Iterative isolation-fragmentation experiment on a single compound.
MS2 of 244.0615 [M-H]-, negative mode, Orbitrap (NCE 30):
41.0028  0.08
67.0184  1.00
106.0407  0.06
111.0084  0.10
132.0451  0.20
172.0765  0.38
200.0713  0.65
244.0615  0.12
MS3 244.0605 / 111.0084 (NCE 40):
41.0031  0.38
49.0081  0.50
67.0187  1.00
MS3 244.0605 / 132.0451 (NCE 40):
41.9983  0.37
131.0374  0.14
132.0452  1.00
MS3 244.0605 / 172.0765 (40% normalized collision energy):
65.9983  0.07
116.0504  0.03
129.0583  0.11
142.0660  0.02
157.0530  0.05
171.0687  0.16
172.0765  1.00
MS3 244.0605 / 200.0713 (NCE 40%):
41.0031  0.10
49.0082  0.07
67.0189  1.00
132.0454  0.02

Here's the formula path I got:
C13H10NO4-, minus C5H4O3 gives C8H6NO-
C13H10NO4-, minus C2O3 gives C11H10NO-
C13H10NO4-, minus CO2 gives C12H10NO2-
Anyone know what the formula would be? C13H11NO4
Candidate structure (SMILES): Cc1cccc(C(=O)O)c1NC(=O)c1ccco1
